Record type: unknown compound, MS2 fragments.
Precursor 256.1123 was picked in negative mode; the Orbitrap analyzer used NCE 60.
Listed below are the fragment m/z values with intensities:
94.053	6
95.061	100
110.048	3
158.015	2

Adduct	[M-H]-
Neutral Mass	257.1198
Precursor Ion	C11H18N3O2S-
Fragments	95.061 C5H7N2-; 94.053 C5H6N2-
Formula	C11H19N3O2S
Rdbe	4
Groups	sulfonamide, pyrazole
Smiles	Cc1n[nH]c(C)c1S(=O)(=O)NCC1CCCC1
